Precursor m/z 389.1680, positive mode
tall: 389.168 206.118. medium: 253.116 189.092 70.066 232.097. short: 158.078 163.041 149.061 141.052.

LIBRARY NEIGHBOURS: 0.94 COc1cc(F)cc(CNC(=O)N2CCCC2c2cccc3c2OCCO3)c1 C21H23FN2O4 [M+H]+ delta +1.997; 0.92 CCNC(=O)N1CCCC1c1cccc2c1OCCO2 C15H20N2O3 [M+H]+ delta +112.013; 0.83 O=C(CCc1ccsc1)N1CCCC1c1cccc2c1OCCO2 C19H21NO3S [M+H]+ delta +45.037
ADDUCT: [M+H]+
NEUTRAL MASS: 388.1598
FORMULA: C21H22F2N2O3
DIAGNOSTIC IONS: 70.066 = pyrrolinium (proline/pyrrolidine immonium)
NAME: N-{[4-(difluoromethyl)phenyl]methyl}-2-(2,3-dihydro-1,4-benzodioxin-5-yl)pyrrolidine-1-carboxamide
SMILES: O=C(NCc1ccc(C(F)F)cc1)N1CCCC1c1cccc2c1OCCO2
INSTRUMENT: Bruker timsTOF Pro 2
COLLISION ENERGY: 20 eV
CCS: 189.3
